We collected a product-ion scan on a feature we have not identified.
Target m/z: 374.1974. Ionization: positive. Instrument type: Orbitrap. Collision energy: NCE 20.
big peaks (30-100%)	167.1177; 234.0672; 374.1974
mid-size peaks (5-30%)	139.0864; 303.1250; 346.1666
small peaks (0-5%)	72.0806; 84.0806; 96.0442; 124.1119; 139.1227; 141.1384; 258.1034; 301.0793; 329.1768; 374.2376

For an [M+H]+ ion, the uncharged species has mass 374.1974 - 1.0073 = 373.1901 Da.
Taking C19H24FN5O2 from the 27 candidates at 5 ppm (-3.4 ppm error, RDBE 10).
Assigned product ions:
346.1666 C17H21FN5O2+, loss of ethylene (C2H4)
303.1250 C15H16FN4O2+, loss of pyrrolidine (C4H9N)
234.0672 C11H9FN3O2+, loss of C8H16N2
167.1177 C9H15N2O+, loss of C10H10FN3O
139.0864 C7H11N2O+, loss of C12H14FN3O
Cleaved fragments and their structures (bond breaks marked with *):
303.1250 *C1CCN(C(=O)C2=NN(c3ccc(F)cc3)C(C(N)=O)C2)C1
234.0672 *C(=O)C1=NN(c2ccc(F)cc2)C(C(N)=O)C1
167.1177 *C(=O)N1CCC(N2CCCC2)C1
The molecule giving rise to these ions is N1(c2ccc(F)cc2)N=C(C(=O)N2CCC(N3CCCC3)C2)CC1C(N)=O (C19H24FN5O2).
